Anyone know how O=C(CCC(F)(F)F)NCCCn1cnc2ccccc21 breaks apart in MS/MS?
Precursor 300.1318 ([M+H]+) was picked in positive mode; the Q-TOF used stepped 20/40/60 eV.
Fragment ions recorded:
77.020 | 44 <C3H3F2+>
97.027 | 53 <C3H4F3+>
119.061 | 156
125.022 | 117 <C4H4F3O+>
154.048 | 27 <C5H7F3NO+>
182.080 | 999 <C7H11F3NO+>
300.132 | 639 <C14H17F3N3O+>
